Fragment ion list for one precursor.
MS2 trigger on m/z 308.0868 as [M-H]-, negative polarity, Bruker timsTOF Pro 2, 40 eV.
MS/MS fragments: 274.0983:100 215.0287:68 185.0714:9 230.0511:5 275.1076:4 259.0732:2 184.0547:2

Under [M-H]-, neutral M equals 308.0868 + 1.0073 = 309.0941 Da.
Taking C17H15N3OS from the 48 candidates at 10 ppm (+1.6 ppm error, RDBE 12).
Subformula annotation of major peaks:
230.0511 C12H10N2OS-, loss of C5H4N
215.0287 C11H7N2OS-, loss of C6H7N
185.0714 C11H9N2O-, loss of C6H5NS
Q: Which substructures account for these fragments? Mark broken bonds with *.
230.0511 *CSc1nc(=O)c(C)c(-c2ccccc2)[nH]1
215.0287 *Sc1nc(=O)c(C)c(-c2ccccc2)[nH]1
185.0714 *c1nc(=O)c(C)c(-c2ccccc2)[nH]1
The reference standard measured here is 5-methyl-6-phenyl-2-{[(pyridin-2-yl)methyl]sulfanyl}-1,4-dihydropyrimidin-4-one, C17H15N3OS, c1ccccc1-c1[nH]c(SCc2ccccn2)nc(=O)c1C.
